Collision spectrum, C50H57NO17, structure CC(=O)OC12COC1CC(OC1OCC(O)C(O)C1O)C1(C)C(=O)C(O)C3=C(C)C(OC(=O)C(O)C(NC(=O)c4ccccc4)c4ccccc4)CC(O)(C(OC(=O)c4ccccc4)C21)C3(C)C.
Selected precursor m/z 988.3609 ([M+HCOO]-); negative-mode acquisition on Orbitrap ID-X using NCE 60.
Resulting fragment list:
71.013 / 10
72.992 / 55
119.050 / 22
120.045 / 13
121.029 / 100
210.091 / 36
238.086 / 21
319.154 / 12
